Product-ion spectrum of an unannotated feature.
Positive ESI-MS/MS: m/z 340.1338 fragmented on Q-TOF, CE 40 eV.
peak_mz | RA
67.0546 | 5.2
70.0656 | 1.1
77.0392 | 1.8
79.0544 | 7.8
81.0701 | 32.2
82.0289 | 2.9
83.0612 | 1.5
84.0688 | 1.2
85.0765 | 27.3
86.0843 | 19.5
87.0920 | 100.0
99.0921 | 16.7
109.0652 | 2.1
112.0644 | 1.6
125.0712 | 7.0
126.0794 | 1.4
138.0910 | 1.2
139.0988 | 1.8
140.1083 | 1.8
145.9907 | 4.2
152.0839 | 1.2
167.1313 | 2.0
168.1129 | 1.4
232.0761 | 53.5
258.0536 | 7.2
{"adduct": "[M+H]+", "neutral_mass": "339.1253", "precursor_ion": "C15H22N3O4S+", "fragments": "258.0536 C9H12N3O4S+; 232.0761 C8H14N3O3S+; 99.0921 C5H11N2+; 87.0920 C4H11N2+; 86.0843 C4H10N2+; 85.0765 C4H9N2+; 81.0701 C6H9+; 79.0544 C6H7+", "formula": "C15H21N3O4S", "rdbe": "7", "groups": "amide; sulfonamide; piperazine", "smiles": "O=C(CC1C=CCC1)N1CCN(S(=O)(=O)Cc2ccon2)CC1", "name": "2-(cyclopent-2-en-1-yl)-1-{4-[(1,2-oxazol-3-yl)methanesulfonyl]piperazin-1-yl}ethan-1-one"}
